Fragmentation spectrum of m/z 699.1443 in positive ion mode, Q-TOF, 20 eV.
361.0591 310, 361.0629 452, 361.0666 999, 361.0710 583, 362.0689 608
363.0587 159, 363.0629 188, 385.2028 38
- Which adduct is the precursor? [2M+Na]+
- What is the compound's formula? C15H18N2O3S2
